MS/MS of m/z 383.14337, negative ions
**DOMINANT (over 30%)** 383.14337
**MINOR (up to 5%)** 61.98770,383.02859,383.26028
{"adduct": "[M-H]-", "formula": "C21H24N2O3S", "instrument": "Orbitrap ID-X", "collision_energy": "NCE 20%"}
